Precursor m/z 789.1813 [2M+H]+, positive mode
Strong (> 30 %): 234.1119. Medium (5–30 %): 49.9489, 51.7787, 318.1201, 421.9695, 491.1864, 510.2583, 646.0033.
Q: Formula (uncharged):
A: C19H20Cl2N2O3
Q: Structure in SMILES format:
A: c1(OCC)ccc(C(=O)N(CC)CC(=O)Nc2c(Cl)cccc2Cl)cc1
Q: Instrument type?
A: Bruker timsTOF Pro 2
Q: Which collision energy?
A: 20 eV
